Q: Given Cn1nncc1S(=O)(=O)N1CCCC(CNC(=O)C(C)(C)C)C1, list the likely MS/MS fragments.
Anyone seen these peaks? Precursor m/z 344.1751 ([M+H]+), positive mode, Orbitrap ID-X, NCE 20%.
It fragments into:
{"ms2": [[199.1806, 100, "C11H23N2O+"], [82.0399, 63, "C3H4N3+"], [57.0699, 30, "C4H9+"], [344.1750, 19, "C14H26N5O3S+"], [227.1216, 11, "C11H19N2OS+"], [211.1808, 10], [151.1230, 9, "C9H15N2+"], [96.0808, 8, "C6H10N+"], [54.0338, 6, "C3H4N+"], [157.1335, 5, "C8H17N2O+"], [245.1320, 5, "C11H21N2O2S+"], [98.0964, 4, "C6H12N+"], [115.1230, 3, "C6H15N2+"], [260.1176, 2, "C9H18N5O2S+"]]}
